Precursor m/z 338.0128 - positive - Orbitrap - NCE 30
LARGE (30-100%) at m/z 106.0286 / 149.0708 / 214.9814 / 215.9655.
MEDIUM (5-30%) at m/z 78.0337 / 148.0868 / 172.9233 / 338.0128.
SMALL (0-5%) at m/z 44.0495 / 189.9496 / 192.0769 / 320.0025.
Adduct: [M+H]+
Fragments: 215.9655 C7H7BrNO2+, 214.9814 C7H8BrN2O+, 172.9233 C5H2BrO2+, 149.0708 C8H9N2O+, 148.0868 C8H10N3+, 106.0286 C6H4NO+, 78.0337 C5H4N+, 44.0495 C2H6N+
Formula: C13H12BrN3O3
Smiles: O=C(NCCNC(=O)c1ccc(Br)o1)c1cccnc1
Name: N-(2-{[(5-bromofuran-2-yl)carbonyl]amino}ethyl)pyridine-3-carboxamide
